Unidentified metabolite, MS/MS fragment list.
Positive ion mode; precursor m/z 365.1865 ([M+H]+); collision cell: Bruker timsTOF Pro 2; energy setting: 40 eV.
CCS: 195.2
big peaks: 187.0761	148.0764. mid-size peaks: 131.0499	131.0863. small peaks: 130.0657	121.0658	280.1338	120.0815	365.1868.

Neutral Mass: 364.1787
Fragments: 187.0761 C12H11O2+; 148.0764 C9H10NO+; 131.0499 C9H7O+
Formula: C22H24N2O3
Rdbe: 12
Smiles: Cc1ccc(C)c2c(C)c(C(=O)N(C)C3CCOC3c3cccnc3)oc12
